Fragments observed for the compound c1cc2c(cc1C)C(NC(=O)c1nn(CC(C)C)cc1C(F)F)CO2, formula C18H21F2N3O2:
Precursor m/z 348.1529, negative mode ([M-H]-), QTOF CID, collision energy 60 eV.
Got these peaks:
5–30 %: 107.0507 [C7H7O-], 121.0653 [C8H9O-], 131.0526, 132.0465, 153.0830 [C8H10FN2-]
> 30 %: 117.0455, 118.0533, 133.0770 [C8H9N2-]
